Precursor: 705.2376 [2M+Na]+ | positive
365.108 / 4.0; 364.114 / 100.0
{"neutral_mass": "341.1239", "formula": "C17H18F3NO3", "instrument": "Bruker timsTOF Pro 2", "collision_energy": "60 eV", "ccs": "247.0"}
